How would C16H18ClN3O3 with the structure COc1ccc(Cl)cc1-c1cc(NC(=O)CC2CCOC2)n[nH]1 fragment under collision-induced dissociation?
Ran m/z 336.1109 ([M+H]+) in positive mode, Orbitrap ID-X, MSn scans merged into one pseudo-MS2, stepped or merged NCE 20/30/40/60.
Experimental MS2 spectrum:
69.0333 : 25 "C4H5O+"
138.0105 : 6
164.0261 : 9
167.0133 : 6
180.0211 : 10
209.0352 : 47 "C12H5N2O2+"
224.0585 : 100 "C10H11ClN3O+"
336.1106 : 16 "C16H19ClN3O3+"
